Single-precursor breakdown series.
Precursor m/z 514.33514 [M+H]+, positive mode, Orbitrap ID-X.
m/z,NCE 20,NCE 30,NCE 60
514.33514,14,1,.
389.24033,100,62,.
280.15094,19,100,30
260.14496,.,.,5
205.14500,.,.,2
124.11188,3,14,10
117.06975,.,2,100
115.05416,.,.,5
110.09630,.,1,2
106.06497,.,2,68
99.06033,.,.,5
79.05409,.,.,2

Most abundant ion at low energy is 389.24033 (C23H31F2N2O+); at high energy it is 117.06975 (C9H9+).
Fragments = 389.24033 C23H31F2N2O+, 280.15094 C16H20F2NO+, 124.11188 C8H14N+, 117.06975 C9H9+, 106.06497 C7H8N+
Formula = C29H41F2N5O
Class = Alkaloids and derivatives / Tropane alkaloids
Smiles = Cc1nnc(C(C)C)n1C1CC2CCC(C1)N2CCC(NC(=O)C1CCC(F)(F)CC1)c1ccccc1
Name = Maraviroc
